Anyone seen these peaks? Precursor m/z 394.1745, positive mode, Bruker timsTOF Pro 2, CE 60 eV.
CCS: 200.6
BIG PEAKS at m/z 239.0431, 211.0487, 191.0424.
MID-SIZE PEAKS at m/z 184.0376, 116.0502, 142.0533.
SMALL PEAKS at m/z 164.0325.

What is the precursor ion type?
[M+H]+
Top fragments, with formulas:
239.0431 C11H6F3N2O+, 211.0487 C10H6F3N2+
Give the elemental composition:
C20H22F3N3O2
Please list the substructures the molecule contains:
amide; benzene ring; piperidine; pyrazole; trifluoromethyl
Give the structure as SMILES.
O=C(c1ccc(-n2ccc(C(F)(F)F)n2)cc1)N1CCC2(CCOCC2)CC1
